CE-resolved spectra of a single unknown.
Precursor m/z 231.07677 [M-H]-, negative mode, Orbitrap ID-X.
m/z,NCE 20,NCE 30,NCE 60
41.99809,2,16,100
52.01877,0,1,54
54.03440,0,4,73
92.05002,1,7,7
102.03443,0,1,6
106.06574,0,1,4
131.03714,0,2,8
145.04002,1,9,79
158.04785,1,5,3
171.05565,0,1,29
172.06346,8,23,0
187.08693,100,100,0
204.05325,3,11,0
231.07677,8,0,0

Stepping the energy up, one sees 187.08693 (C11H11N2O-) lose its lead to 41.99809 (CNO-).
fragments	187.08693 C11H11N2O-, 172.06346 C10H8N2O-, 171.05565 C10H7N2O-, 145.04002 C8H5N2O-, 41.99809 CNO-
formula	C12H12N2O3
smiles	c1(CCC(=O)O)nc(=O)c2ccccc2n1C
